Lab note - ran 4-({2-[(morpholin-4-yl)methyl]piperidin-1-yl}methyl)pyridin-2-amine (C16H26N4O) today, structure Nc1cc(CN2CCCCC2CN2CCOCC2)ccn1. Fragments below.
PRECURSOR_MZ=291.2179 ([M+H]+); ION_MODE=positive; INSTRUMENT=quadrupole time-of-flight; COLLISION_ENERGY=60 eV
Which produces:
80.0499 ... 100; 82.0663 ... 5; 94.0659 ... 2; 95.0620 ... 4; 104.0502 ... 4; 107.0609 ... 45; 117.0556 ... 2; 121.0771 ... 6; 122.0813 ... 6; 131.0631 ... 2; 136.0872 ... 2; 145.0747 ... 3; 146.0835 ... 6; 150.1028 ... 6; 188.1215 ... 2
